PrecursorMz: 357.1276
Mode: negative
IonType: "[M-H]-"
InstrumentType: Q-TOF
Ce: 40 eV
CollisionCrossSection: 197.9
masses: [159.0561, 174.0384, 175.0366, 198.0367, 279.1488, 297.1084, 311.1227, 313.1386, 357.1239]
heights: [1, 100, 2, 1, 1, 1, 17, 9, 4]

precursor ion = C19H21N2O3S-
fragments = 313.1386 C18H21N2OS-, 311.1227 C18H19N2OS-, 174.0384 C10H8NS-
neutral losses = CO2 (carbon dioxide) to 313.1386, CH2O2 (formic acid (or H2O + CO)) to 311.1227
formula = C19H22N2O3S
smiles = C1(CCC(=O)O)CCCN(C(=O)c2ccc(-c3ccsc3)nc2C)C1
name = 3-{1-[2-methyl-6-(thiophen-3-yl)pyridine-3-carbonyl]piperidin-3-yl}propanoic acid
